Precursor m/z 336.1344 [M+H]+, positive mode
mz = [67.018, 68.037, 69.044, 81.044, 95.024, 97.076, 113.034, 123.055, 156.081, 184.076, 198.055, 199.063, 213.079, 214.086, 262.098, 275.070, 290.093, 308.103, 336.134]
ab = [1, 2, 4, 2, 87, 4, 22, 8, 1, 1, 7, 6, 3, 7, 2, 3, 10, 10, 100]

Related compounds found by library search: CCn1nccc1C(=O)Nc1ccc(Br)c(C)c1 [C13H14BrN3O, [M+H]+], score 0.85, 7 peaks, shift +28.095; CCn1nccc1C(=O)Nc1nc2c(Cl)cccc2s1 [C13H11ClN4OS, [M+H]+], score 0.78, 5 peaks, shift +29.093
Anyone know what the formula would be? C19H17N3O3
Which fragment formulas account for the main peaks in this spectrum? 308.103 C17H14N3O3+; 290.093 C17H12N3O2+; 198.055 C12H8NO2+; 123.055 C6H7N2O+; 95.024 C4H3N2O+
Annotated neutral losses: C2H4 (ethylene) to 308.103
What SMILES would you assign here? CCn1nccc1C(=O)Nc1cc2oc3ccccc3c2cc1OC
Instrument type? Orbitrap ID-X
Collision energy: merged NCE 20/30/45/60
